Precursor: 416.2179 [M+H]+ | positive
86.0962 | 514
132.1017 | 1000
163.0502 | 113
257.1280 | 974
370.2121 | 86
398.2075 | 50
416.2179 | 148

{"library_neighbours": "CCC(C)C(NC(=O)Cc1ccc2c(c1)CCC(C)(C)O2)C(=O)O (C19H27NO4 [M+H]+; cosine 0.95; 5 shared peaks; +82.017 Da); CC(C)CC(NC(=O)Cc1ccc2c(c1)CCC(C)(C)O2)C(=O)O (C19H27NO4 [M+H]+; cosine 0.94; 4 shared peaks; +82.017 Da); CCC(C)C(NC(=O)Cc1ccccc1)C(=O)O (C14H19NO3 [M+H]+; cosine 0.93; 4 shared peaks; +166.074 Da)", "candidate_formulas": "C22H29N3O5 (-0.2 ppm), C13H31F2N9S2 (-1.4 ppm), C16H30N7O4P (+2.3 ppm), C17H32F3N3O3S (-2.5 ppm), C17H38ClN3O2S2 (+3.0 ppm); 41 CHNOPSFCl formulas within 5 ppm", "formula": "C22H29N3O5", "fragments": "370.2121 C21H28N3O3+, 257.1280 C15H17N2O2+, 163.0502 C8H7N2O2+, 132.1017 C6H14NO2+, 86.0962 C5H12N+", "groups": "carboxylic acid; amide; benzene ring; pyrimidine", "smiles": "CC(C)CC(NC(=O)C1CCC(Cn2c(=O)[nH]c3ccccc3c2=O)CC1)C(=O)O", "instrument": "Orbitrap ID-X", "collision_energy": "15% (normalized)"}
